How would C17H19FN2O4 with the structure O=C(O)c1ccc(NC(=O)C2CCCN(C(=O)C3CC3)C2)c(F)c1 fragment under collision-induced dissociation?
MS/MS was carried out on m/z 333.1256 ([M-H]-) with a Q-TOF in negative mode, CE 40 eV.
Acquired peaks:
84.0449,0.03; 102.0345,0.02; 110.0408,0.02; 110.0616,0.04; 118.0295,0.10; 126.0361,0.03; 157.0528,0.03; 172.0763,1.00; 184.0758,0.03; 216.0664,0.21; 269.1288,0.52
